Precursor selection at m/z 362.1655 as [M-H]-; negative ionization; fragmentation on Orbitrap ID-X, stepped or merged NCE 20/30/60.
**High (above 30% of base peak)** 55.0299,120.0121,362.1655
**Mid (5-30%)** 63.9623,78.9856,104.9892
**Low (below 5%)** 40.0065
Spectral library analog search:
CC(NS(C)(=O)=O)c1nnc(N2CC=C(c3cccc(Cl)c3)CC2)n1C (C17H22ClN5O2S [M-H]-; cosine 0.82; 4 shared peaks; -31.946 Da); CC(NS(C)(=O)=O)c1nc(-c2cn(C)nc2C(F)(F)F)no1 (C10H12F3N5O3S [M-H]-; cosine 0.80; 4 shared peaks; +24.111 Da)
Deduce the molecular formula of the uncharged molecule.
C17H25N5O2S
Product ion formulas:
120.0121 C3H6NO2S-; 104.9892 C2H3NO2S-; 78.9856 CH3O2S-; 63.9623 O2S-
Molecular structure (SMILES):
Cc1ccc(C2CCN(c3nnc(C(C)NS(C)(=O)=O)n3C)C2)cc1
